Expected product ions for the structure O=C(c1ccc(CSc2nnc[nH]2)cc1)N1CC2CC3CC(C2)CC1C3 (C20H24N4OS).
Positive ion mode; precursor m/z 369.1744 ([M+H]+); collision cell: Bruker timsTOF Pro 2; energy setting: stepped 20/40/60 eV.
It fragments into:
| M/Z | Intensity |
| --- | --- |
| 79.054 | 4 |
| 91.055 | 41 |
| 93.071 | 5 |
| 105.071 | 14 |
| 118.042 | 3 |
| 119.051 | 3 |
| 131.087 | 6 |
| 143.086 | 4 |
| 145.102 | 3 |
| 148.113 | 4 |
| 150.129 | 19 |
| 225.165 | 11 |
| 240.175 | 15 |
| 268.170 | 62 |
| 369.175 | 100 |
Collision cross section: 191.4
